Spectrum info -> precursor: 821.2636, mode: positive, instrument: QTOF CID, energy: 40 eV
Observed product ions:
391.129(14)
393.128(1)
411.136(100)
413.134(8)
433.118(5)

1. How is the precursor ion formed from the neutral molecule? [2M+H]+
2. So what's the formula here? C20H21F3N2O2S
3. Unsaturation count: 10
4. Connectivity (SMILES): c1cc(NC(C)=O)cc(C(F)(F)F)c1NC(=O)c1cc2c(s1)CCCCCC2
